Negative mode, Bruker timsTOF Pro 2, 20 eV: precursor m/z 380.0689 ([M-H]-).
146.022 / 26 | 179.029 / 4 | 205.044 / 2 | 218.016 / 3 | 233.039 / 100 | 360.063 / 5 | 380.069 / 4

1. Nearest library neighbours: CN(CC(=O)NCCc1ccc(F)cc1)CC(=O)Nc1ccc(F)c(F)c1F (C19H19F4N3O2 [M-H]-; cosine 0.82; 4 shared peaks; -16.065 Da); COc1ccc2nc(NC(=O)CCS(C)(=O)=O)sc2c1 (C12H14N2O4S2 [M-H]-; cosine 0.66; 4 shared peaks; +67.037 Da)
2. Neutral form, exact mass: 381.0759
3. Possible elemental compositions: C17H14F3N3O2S (+0.8 ppm), C11H21F2NO7S2 (+9.0 ppm), C20H10F3N3O2 (+9.6 ppm); 158 CHNOPSFCl formulas within 10 ppm
4. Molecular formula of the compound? C17H14F3N3O2S
5. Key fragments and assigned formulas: 360.063 C17H12F2N3O2S-, 233.039 C11H9N2O2S-, 179.029 C8H7N2OS-, 146.022 C6H3F3N-
6. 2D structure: COc1ccc2nc(SC(C)C(=O)Nc3ccc(F)c(F)c3F)[nH]c2c1
